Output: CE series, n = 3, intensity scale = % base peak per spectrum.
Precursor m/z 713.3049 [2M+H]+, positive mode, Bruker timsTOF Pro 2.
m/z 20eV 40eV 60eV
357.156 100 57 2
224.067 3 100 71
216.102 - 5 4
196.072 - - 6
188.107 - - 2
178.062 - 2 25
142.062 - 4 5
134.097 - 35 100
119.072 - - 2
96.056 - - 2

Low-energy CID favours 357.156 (C18H21N4O4+), whereas high-energy CID favours 134.097 (C9H12N+).
1. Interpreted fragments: 357.156 C18H21N4O4+; 224.067 C9H10N3O4+; 178.062 C8H8N3O2+; 134.097 C9H12N+
2. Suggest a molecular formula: C18H20N4O4
3. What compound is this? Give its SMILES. CCc1ccc(N2CC(C(=O)Nc3ccn(CC(=O)O)n3)CC2=O)cc1
